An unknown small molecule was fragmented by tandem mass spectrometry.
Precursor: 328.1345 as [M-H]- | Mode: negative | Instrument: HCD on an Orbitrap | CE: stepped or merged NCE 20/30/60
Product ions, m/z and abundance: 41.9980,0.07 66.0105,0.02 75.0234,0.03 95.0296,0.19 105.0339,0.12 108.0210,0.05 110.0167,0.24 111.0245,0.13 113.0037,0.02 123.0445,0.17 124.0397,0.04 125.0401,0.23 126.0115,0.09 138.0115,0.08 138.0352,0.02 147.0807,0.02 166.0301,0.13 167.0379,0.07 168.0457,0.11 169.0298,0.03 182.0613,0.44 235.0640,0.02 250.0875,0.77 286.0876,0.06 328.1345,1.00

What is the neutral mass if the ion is [M-H]-? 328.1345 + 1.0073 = 329.1418 Da.
Q: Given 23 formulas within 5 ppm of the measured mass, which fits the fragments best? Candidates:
C13H21FN5O2P +0.3 ppm, 72%
C12H17F2N7O2 +1.8 ppm, 72%
C19H20FNO3 -2.9 ppm, 98%
Note: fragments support C19H20FNO3 best. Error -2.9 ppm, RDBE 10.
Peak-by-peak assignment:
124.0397 C6H6NO2-, loss of C13H13FO
108.0210 C6H4O2-, loss of C13H15FNO
105.0339 C7H5O-, loss of C12H14FNO2
95.0296 C6H4F-, loss of C13H15NO3
41.9980 CNO-, loss of C18H19FO2; cyanate
Cleaved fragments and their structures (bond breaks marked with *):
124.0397 *C(=O)NCC(*)(O)C1CC1
95.0296 *c1ccc(*)c(F)c1
Best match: N-(2-cyclopropyl-2-hydroxy-2-phenylethyl)-3-fluoro-4-methoxybenzamide (C19H20FNO3), SMILES COc1ccc(C(=O)NCC(O)(c2ccccc2)C2CC2)cc1F
